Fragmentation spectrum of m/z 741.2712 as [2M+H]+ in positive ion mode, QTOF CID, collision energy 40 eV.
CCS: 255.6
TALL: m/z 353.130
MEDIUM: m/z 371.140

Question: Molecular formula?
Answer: C20H19FN2O4
Question: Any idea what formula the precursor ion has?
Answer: C40H39F2N4O8+
Question: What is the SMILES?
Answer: C1CCC(=O)N1c1ccc(F)c(C(=O)N(C)Cc2ccc(C(=O)O)cc2)c1
